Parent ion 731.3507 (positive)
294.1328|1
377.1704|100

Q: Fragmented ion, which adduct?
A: [2M+Na]+
Q: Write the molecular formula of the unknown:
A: C18H22N6O2
Q: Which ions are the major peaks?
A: 377.1704 C18H22N6NaO2+
Q: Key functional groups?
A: amide; lactam; imidazole; pyrimidine
Q: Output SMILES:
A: c1(C)ccnc(C(=O)NC2CCC(=O)N(C3CC3)C2c2nccn2C)n1
Q: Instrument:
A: Bruker timsTOF Pro 2
Q: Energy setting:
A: stepped 20/40/60 eV
Q: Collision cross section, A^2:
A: 271.9
